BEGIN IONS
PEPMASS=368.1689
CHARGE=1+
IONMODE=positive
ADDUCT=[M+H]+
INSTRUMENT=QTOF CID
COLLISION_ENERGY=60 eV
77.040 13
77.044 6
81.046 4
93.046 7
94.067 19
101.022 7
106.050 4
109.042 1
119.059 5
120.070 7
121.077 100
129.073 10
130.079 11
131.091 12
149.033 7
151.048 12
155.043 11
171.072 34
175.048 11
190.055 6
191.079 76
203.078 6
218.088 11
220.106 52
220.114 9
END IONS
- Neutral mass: 367.1620
- Precursor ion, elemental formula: C17H21F3N5O+
- Assigned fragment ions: 220.106 C9H13F3N3+, 191.079 C8H10F3N2+, 171.072 C8H9F2N2+, 151.048 C5H6F3N2+, 121.077 C7H9N2+
- Which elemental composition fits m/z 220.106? C9H13F3N3+
- Which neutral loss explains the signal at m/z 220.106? C8H8N2O
- From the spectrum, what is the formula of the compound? C17H20F3N5O
- Double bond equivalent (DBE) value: 9
- Key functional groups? amide; piperidine; pyrazole; trifluoromethyl
- Resolved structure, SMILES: O=C(C1CCc2[nH]ncc2C1)N1CCCC(c2cc(C(F)(F)F)[nH]n2)C1
